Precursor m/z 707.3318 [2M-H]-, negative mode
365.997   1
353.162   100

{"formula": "C19H22N4O3", "precursor_ion": "C38H43N8O6-", "instrument": "Bruker timsTOF Pro 2", "collision_energy": "20 eV", "ccs": "258.3"}
